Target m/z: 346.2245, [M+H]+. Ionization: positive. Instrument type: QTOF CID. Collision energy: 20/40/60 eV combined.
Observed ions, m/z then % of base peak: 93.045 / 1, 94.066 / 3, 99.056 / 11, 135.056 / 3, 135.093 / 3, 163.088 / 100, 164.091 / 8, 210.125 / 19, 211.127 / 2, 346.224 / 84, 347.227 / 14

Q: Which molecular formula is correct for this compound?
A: C18H27N5O2
Q: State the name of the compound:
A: 1-{[1-(2-methyl-4,5,6,7-tetrahydro-2H-indazole-3-carbonyl)piperidin-4-yl]methyl}imidazolidin-2-one
Q: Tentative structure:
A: Cn1nc2c(c1C(=O)N1CCC(CN3CCNC3=O)CC1)CCCC2
